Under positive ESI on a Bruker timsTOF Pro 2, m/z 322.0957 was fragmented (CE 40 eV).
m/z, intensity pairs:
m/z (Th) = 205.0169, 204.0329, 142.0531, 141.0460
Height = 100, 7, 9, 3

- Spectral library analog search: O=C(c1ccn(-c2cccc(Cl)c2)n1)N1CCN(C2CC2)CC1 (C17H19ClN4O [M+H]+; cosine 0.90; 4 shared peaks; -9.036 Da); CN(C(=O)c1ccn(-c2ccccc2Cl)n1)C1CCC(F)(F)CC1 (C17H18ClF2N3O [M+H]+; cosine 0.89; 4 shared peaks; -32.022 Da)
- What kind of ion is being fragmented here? [M+H]+
- What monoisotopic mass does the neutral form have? 321.0880
- Formulas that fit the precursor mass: C15H16ClN3O3 (+1.3 ppm), C8H12F5N5O3 (+7.5 ppm), C10H22ClF2N3S2 (-8.6 ppm); 66 CHNOPSFCl formulas within 10 ppm
- MolecularFormula: C15H16ClN3O3
- Precursor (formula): C15H17ClN3O3+
- Which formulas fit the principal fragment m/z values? 205.0169 C10H6ClN2O+, 204.0329 C10H7ClN3+, 142.0531 C9H6N2+
- Give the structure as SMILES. O=C(NC1(CO)CCOC1)c1ccn(-c2ccc(Cl)cc2)n1
